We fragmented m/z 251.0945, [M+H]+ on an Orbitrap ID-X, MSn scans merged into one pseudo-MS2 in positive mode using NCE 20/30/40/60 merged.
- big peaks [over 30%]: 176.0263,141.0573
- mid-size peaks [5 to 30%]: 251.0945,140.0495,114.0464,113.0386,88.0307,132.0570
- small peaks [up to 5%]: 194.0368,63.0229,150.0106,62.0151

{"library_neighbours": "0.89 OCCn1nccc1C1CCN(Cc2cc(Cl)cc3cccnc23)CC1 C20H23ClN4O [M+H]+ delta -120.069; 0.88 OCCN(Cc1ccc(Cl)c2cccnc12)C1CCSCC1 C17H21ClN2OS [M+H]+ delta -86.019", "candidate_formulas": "C13H15ClN2O (-0.3 ppm), C8H12F2N4O3 (-2.1 ppm), C11H11FN4O2 (+2.5 ppm), C9H16FN2O3P (-4.1 ppm), C10H16ClFN2O2 (-4.8 ppm); 10 CHNOPSFCl formulas within 5 ppm", "formula": "C13H15ClN2O", "fragments": "176.0263 C10H7ClN+, 141.0573 C10H7N+, 140.0495 C10H6N+, 113.0386 C9H5+", "smiles": "CC(O)CNCc1ccc(Cl)c2cccnc12", "name": "1-{[(5-chloroquinolin-8-yl)methyl]amino}propan-2-ol"}
